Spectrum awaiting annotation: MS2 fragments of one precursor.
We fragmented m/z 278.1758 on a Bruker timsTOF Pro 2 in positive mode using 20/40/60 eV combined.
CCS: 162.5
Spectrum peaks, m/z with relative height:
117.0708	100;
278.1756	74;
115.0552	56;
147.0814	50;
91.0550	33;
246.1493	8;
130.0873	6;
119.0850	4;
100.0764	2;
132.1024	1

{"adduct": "[M+H]+", "precursor_ion": "C16H24NO3+", "fragments": "147.0814 C10H11O+; 117.0708 C9H9+; 115.0552 C9H7+", "diagnostic_ions": "91.0550 = benzyl/tropylium", "formula": "C16H23NO3", "rdbe": "6", "smiles": "COCC1CC(O)CN1Cc1cccc2c1CCOC2", "name": "(3R,5R)-1-[(3,4-dihydro-1H-2-benzopyran-5-yl)methyl]-5-(methoxymethyl)pyrrolidin-3-ol"}
